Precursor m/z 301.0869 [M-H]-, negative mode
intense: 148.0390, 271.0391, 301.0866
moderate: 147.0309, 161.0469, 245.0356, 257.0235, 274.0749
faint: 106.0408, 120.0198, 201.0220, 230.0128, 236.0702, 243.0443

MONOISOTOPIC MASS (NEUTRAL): 302.0934
Q: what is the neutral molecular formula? C15H15ClN4O
What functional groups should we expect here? benzene ring, pyrimidine, aryl chloride
Structural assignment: CCC(Nc1ncnc2onc(C)c12)c1ccc(Cl)cc1
Which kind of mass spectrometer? Bruker timsTOF Pro 2
CE: stepped 20/40/60 eV
CCS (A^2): 171.1
